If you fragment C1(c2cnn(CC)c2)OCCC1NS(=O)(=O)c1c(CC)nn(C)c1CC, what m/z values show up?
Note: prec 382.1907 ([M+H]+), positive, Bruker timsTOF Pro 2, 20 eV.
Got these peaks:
- 164.1189:45 [C9H14N3+]
- 165.1030:6 [C9H13N2O+]
- 180.1140:6 [C9H14N3O+]
- 181.1216:36
- 185.0747:11 [C8H13N2OS+]
- 201.0699:100
- 203.0681:6
- 222.1607:5
- 286.1227:37 [C12H20N3O3S+]
- 352.1807:3 [C16H26N5O2S+]
- 364.1798:7 [C17H26N5O2S+]
- 382.1915:50 [C17H28N5O3S+]
